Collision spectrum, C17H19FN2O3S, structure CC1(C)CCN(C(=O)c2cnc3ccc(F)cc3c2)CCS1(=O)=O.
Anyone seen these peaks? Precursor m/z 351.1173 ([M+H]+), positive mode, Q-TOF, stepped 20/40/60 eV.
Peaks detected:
[146.0409,0.12][C9H5FN+] [148.0568,0.08][C9H7FN+] [174.0362,0.14] [174.0724,0.10] [176.0521,0.19] [188.0518,0.08] [231.0936,0.08][C13H12FN2O+] [351.1191,1.00][C17H20FN2O3S+]
Ion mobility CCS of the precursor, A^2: 181.7
